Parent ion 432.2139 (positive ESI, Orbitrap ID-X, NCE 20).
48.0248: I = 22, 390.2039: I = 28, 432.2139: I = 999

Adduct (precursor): [M+H]+
Candidate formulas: C23H25N7O2 (-0.8 ppm), C18H28F3N7S (-3.0 ppm), C20H26FN7O3 (-3.5 ppm), C20H31F6NS (-3.5 ppm); 59 CHNOPSFCl formulas within 5 ppm
Molecular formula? C23H25N7O2
Translate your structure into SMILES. CC(=O)c1ccc(N2CCN(C(=O)C3CN(c4cc(-n5cccn5)ncn4)C3)CC2)cc1
